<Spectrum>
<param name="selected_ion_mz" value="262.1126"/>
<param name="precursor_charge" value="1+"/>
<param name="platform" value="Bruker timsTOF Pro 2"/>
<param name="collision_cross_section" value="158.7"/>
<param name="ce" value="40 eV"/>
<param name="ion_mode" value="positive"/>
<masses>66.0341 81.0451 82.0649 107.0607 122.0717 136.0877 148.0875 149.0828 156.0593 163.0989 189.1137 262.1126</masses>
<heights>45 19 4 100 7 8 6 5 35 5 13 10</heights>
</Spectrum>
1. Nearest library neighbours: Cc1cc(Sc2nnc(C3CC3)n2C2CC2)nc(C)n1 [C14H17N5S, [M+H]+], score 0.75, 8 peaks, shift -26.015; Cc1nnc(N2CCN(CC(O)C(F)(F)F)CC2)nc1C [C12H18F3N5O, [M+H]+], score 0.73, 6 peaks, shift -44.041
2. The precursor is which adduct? [M+H]+
3. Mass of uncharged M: 261.1048
4. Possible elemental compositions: C8H18ClF2N3O2 (-0.9 ppm), C12H15N5S (+1.9 ppm), C6H17F2N5O2S (-6.8 ppm), C14H16ClN3 (+7.8 ppm); 15 CHNOPSFCl formulas within 10 ppm
5. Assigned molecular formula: C12H15N5S
6. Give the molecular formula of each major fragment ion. 156.0593 C6H10N3S+; 122.0717 C6H8N3+; 107.0607 C6H7N2+
7. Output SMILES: Cc1cc(Sc2nnc(C3CC3)n2C)nc(C)n1
